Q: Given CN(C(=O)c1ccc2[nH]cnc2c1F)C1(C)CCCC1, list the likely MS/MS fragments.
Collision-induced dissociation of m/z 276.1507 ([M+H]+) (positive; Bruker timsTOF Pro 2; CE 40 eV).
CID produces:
{83.086, 3} "C6H11+"
{117.045, 9} "C7H5N2+"
{135.035, 10} "C7H4FN2+"
{137.051, 64} "C7H6FN2+"
{163.031, 100} "C8H4FN2O+"
{174.068, 2}
{194.074, 42} "C9H9FN3O+"
